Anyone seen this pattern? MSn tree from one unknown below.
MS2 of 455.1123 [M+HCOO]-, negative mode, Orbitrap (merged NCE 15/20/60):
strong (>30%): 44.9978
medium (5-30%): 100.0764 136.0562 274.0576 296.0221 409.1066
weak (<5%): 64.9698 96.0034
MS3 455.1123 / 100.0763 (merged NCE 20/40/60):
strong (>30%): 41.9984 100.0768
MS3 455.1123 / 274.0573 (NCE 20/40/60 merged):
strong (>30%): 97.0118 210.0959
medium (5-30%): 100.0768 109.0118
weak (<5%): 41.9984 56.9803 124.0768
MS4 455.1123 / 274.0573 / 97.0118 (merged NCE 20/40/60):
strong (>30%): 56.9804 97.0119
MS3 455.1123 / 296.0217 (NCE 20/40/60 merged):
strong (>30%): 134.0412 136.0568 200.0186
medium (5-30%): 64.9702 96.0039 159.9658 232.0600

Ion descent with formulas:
C20H24FN2O5S2-, minus C15H14FNO4S2 gives C5H10NO-
C20H24FN2O5S2-, minus C9H8FNO2 gives C11H16NO3S2-, minus C6H11NO3S gives C5H5S-
C20H24FN2O5S2-, minus C7H13NO3 gives C13H11FNO2S2-
{"formula": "C19H23FN2O3S2", "smiles": "CC(C)(C)C(=O)NCCc1ccc(S(=O)(=O)N2CCc3cc(F)ccc32)s1", "name": "N-(2-{5-[(5-fluoro-2,3-dihydro-1H-indol-1-yl)sulfonyl]thiophen-2-yl}ethyl)-2,2-dimethylpropanamide"}
